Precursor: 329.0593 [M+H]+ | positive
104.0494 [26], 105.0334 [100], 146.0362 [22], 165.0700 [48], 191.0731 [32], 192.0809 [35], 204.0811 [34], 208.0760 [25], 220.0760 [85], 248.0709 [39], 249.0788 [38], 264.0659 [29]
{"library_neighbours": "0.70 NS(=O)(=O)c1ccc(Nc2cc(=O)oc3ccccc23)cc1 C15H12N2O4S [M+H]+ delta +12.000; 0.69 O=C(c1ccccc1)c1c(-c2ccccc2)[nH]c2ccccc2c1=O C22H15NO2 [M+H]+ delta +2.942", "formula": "C16H12N2O4S", "class": "Naphthoquinones", "groups": "ketone; aniline nitrogen; sulfonamide; benzene ring", "smiles": "NS(=O)(=O)c1ccc(NC2=CC(=O)c3ccccc3C2=O)cc1", "instrument": "Orbitrap ID-X", "collision_energy": "60% (normalized)"}
